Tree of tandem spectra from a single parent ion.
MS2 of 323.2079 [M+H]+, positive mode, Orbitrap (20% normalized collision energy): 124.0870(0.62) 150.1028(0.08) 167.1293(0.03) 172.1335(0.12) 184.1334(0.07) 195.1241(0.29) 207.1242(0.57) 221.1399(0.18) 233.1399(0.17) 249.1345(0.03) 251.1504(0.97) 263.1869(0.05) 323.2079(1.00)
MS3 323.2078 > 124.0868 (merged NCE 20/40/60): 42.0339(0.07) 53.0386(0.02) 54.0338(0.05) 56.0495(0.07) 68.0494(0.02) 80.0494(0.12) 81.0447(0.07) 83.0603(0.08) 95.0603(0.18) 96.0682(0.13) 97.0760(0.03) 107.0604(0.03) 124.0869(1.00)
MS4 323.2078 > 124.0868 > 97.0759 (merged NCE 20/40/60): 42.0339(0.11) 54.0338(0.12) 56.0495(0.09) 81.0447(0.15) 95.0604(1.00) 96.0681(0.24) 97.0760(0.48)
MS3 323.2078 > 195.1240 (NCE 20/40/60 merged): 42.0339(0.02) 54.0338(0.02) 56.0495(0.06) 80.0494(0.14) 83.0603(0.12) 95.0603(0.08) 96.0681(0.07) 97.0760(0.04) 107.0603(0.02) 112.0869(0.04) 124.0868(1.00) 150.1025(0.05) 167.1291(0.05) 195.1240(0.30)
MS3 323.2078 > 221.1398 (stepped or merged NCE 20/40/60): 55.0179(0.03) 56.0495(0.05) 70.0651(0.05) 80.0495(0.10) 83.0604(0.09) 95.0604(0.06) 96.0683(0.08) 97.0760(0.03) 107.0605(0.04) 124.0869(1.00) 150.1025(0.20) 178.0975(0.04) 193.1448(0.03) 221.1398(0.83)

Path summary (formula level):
C16H27N4O3+ -(C10H17NO3)-> C6H10N3+ -(CHN)-> C5H9N2+
C16H27N4O3+ -(C7H12O2)-> C9H15N4O+
C16H27N4O3+ -(C5H10O2)-> C11H17N4O+
Which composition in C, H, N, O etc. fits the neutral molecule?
C16H26N4O3
Please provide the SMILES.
Cc1cc(N2CCC(N3CC(CO)OC(C)(C)C3)C2=O)n(C)n1
